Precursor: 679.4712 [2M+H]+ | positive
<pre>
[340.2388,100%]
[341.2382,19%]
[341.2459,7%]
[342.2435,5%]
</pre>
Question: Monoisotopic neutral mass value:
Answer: 339.2311
Question: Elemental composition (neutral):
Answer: C21H29N3O
Question: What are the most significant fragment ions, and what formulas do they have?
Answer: 340.2388 C21H30N3O+
Question: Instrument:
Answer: Bruker timsTOF Pro 2
Question: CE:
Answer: 40 eV
Question: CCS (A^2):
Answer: 269.7
